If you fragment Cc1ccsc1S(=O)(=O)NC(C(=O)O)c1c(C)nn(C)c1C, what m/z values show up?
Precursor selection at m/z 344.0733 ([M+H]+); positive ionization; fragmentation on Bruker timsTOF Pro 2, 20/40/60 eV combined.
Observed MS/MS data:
STRONG [> 30 %] | 111.092 [C6H11N2+], 138.103 [C7H12N3+], 167.082 [C8H11N2O2+], 344.074 [C13H18N3O4S2+]
MEDIUM [5–30 %] | 82.066, 97.077 [C5H9N2+], 107.061 [C6H7N2+], 121.077 [C7H9N2+], 122.084 [C7H10N2+], 124.088 [C6H10N3+], 139.087 [C7H11N2O+], 160.973 [C5H5O2S2+]
